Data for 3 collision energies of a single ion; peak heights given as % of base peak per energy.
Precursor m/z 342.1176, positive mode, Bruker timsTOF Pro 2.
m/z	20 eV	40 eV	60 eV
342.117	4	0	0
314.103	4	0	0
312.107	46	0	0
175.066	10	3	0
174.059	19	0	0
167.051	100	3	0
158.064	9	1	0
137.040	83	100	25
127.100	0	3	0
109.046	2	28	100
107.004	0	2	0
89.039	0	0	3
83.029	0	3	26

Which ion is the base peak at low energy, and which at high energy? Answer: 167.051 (C9H8FO2+) and 109.046 (C7H6F+), respectively.
adduct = [M+H]+
fragments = 312.107 C15H19FNO3S+, 175.066 C7H13NO2S+, 174.059 C7H12NO2S+, 167.051 C9H8FO2+, 137.040 C8H6FO+, 109.046 C7H6F+, 83.029 C5H4F+
formula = C16H20FNO4S
smiles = O=C(CS(=O)Cc1cc(F)cc2c1OCOC2)NC1CCCC1
